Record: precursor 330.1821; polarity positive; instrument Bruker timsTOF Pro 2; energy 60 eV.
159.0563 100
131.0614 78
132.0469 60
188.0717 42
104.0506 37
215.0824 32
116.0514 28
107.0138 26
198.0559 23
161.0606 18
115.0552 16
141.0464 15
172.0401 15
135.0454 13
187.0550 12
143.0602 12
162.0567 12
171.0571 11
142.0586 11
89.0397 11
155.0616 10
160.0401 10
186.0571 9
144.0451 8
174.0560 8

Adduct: [M+H]+. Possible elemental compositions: C16H28NO4P (-2.3 ppm), C18H23N3O3 (+2.7 ppm), C14H29ClFNO4 (-6.4 ppm), C11H20FN9O2 (+7.4 ppm); 35 CHNOPSFCl formulas within 10 ppm. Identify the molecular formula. C18H23N3O3. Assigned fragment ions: 215.0824 C12H11N2O2+; 198.0559 C12H8NO2+; 172.0401 C10H6NO2+; 159.0563 C9H7N2O+; 141.0464 C9H5N2+; 135.0454 C8H7O2+; 131.0614 C8H7N2+; 107.0138 C6H3O2+. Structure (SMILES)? CC1CN(Cc2c[nH]nc2-c2ccc3c(c2)OCCO3)CCCO1.
